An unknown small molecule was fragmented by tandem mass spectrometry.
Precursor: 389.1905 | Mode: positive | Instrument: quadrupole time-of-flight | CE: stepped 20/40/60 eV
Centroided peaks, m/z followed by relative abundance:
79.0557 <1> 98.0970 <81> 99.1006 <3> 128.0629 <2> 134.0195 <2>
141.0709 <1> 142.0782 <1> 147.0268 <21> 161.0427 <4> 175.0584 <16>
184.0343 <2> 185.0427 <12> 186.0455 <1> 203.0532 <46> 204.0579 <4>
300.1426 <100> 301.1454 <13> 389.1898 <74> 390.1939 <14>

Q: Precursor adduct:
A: [M+H]+
Q: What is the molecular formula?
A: C21H28N2O3S
Q: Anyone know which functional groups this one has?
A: carboxylic acid, amide, tertiary amine, benzene ring, thiophene
Q: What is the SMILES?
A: CN(CC(=O)O)C1CCCN(C(=O)CCCc2csc3ccccc23)CC1
